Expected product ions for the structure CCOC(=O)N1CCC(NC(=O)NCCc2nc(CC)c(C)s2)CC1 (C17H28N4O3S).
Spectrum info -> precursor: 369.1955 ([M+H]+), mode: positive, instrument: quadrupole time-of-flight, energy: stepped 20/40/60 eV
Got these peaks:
197.0750 100
154.0690 42
142.0687 14
141.0610 12
171.0958 11
369.1959 9
139.0455 6
199.0718 5
Ion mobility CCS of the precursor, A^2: 197.7
